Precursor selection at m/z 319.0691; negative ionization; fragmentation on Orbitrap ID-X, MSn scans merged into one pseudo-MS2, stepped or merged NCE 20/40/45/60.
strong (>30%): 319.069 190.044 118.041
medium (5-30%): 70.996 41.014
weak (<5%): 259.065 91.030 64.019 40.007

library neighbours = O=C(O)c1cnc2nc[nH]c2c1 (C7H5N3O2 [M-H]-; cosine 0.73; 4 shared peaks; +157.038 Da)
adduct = [M-H]-
neutral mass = 320.0766
candidate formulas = C14H16N4OS2 (-0.6 ppm), C13H15ClF6 (-0.8 ppm), C7H13F4N6O2P (-3.1 ppm), C10H16ClF3N2O4 (+4.1 ppm), C11H17FN4O2S2 (-4.1 ppm); 42 CHNOPSFCl formulas within 5 ppm
formula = C14H16N4OS2
precursor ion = C14H15N4OS2-
fragments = 259.065 C12H11N4OS-, 190.044 C9H8N3S-, 91.030 C5H3N2-, 70.996 C3H3S-
name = N-[4-METHYL-5-(THIOMORPHOLINE-4-CARBONYL)-1,3-THIAZOL-2-YL]PYRIDIN-2-AMINE
smiles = Cc1nc(Nc2ccccn2)sc1C(=O)N1CCSCC1
